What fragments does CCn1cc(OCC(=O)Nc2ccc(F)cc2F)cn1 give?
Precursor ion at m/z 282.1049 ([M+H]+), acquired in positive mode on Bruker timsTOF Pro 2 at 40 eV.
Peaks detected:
data:
  84.0325: 14
  95.0295: 16
  97.0402: 36
  113.0714: 36
  122.0406: 53
  123.0484: 43
  125.0714: 25
  127.0361: 78
  128.0418: 54
  142.0469: 100
  151.0434: 29
  152.0513: 73
CCS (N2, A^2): 166.9
